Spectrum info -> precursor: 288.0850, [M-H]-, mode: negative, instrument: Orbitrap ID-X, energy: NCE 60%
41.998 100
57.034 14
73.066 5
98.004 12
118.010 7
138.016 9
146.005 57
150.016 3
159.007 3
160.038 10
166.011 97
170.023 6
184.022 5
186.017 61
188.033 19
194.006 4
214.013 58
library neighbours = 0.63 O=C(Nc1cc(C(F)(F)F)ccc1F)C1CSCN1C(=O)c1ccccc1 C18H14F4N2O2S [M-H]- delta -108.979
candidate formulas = C11H16F5NS (-0.3 ppm), C19H15NS (-0.8 ppm), C13H14F3NO3 (-1.0 ppm), C10H21ClFNO3S (+2.8 ppm); 22 CHNOPSFCl formulas within 5 ppm
formula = C13H14F3NO3
groups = aldehyde, carbamate, benzene ring, trifluoromethyl
smiles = CC(C)(C)OC(=O)Nc1cc(C=O)cc(C(F)(F)F)c1
